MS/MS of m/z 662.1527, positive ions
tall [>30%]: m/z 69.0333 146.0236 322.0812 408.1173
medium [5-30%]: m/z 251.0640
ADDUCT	[M+H]+
NEUTRAL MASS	661.1452
FORMULA	C32H23ClF3N7O4
PRECURSOR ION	C32H24ClF3N7O4+
NAME	EGFR-IN-8
SMILES	O=C(Nc1cccc(-c2nc(-c3ccc(NC(=O)c4cccnc4)cc3Cl)no2)c1)Nc1ccc(NC(=O)C2CC2)c(C(F)(F)F)c1
INSTRUMENT	Orbitrap ID-X
COLLISION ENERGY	NCE 30%
